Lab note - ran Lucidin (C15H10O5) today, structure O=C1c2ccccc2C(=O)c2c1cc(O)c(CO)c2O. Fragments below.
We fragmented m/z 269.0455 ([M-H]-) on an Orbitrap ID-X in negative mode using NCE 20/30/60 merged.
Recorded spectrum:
167.0498 27 C12H7O-
195.0444 173 C13H7O2-
197.0601 27 C13H9O2-
211.0394 20 C13H7O3-
223.0393 153 C14H7O3-
251.0342 999 C15H7O4-
269.0445 648 C15H9O5-
